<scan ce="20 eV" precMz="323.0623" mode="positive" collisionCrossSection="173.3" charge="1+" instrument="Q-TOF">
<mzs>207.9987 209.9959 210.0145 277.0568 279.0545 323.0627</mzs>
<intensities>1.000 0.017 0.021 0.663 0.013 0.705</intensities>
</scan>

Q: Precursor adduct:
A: [M+H]+
Q: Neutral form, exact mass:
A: 322.0543
Q: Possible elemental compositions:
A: C15H15ClN2O2S (+2.3 ppm), C10H15N2O8P (-4.9 ppm), C10H16Cl2N6S (+5.0 ppm), C14H12FN2O4P (+9.8 ppm); 100 CHNOPSFCl formulas within 10 ppm
Q: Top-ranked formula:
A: C15H15ClN2O2S
Q: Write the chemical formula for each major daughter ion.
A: 277.0568 C14H14ClN2S+; 207.9987 C10H7ClNS+
Q: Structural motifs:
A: carboxylic acid; tertiary amine; benzene ring; pyrrolidine; thiazole; aryl chloride
Q: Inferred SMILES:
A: O=C(O)C1CCCN1Cc1csc(-c2ccc(Cl)cc2)n1
